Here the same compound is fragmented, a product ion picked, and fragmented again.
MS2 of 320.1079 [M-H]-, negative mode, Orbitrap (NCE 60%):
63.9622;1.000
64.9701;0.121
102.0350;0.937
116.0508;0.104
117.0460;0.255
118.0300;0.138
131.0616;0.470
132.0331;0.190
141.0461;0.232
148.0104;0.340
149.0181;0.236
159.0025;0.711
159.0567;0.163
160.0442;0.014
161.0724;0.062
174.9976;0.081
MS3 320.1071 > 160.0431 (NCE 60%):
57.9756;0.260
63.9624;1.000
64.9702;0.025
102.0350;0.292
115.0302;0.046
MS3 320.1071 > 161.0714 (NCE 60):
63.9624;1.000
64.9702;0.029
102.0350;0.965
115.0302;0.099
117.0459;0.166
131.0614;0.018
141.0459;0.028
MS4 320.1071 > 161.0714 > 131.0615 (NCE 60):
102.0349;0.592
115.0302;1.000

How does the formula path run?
C15H18N3O3S- -(C9H8N2O)-> C6H10NO2S-
C15H18N3O3S- -(C6H9NO2S)-> C9H9N2O- -(CH2O)-> C8H7N2-
- Which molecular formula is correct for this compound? C15H19N3O3S
- Canonical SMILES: N#Cc1ccc(S(=O)(=O)N2CCCC3CC32)c(NCCO)c1
